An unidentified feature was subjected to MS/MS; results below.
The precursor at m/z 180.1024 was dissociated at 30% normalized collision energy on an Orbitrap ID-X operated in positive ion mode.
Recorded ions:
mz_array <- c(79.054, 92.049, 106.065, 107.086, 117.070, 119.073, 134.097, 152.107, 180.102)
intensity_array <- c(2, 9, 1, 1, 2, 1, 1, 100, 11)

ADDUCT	[M+H]+
NEUTRAL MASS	179.0946
PRECURSOR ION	C10H14NO2+
FRAGMENTS	152.107 C9H14NO+, 92.049 C6H6N+
NEUTRAL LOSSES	CO (carbon monoxide) to 152.107; C4H8O2 (C4H8O2) to 92.049
FORMULA	C10H13NO2
RDBE	5
CLASS	Organoheterocyclic compounds > Pyridines and derivatives > Pyridinecarboxylic acids and derivatives
NP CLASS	Alkaloids; Nicotinic acid alkaloids; Pyridine alkaloids
GROUPS	carboxylic acid, pyridine
NAME	fusaric acid
SMILES	CCCCc1ccc(C(=O)O)nc1
REPORTED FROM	Fusarium oxysporum, Fusarium fujikuroi, among others
